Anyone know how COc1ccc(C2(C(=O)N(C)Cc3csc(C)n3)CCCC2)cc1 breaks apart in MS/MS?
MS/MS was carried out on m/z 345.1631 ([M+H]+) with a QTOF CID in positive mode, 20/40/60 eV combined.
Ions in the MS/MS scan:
Tall (>30%) at m/z 121.065 [C8H9O+] / 175.112 [C12H15O+].
Medium (5-30%) at m/z 286.127 / 345.163 [C19H25N2O2S+].
Short (<5%) at m/z 91.055 [C7H7+] / 112.022 [C5H6NS+] / 134.073 [C9H10O+] / 143.064 [C6H11N2S+].
